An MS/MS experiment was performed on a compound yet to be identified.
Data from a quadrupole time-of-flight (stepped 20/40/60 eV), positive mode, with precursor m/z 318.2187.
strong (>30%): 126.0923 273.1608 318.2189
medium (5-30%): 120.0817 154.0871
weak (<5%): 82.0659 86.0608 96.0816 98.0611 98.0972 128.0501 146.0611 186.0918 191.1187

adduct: [M+H]+
formula: C18H27N3O2
name: N-{4-[2-(dimethylamino)ethyl]phenyl}-1-(morpholin-4-yl)cyclopropane-1-carboxamide
smiles: CN(C)CCc1ccc(NC(=O)C2(N3CCOCC3)CC2)cc1
